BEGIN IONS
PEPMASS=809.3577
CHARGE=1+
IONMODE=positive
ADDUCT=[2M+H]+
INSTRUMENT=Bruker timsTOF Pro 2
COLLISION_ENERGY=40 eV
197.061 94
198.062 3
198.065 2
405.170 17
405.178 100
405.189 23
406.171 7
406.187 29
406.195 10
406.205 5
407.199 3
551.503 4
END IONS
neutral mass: 404.1736
formula: C24H24N2O4
fragments: 197.061 C13H9O2+
smiles: Cc1occc1C(=O)NC1CCN(C(=O)c2ccc(Oc3ccccc3)cc2)CC1
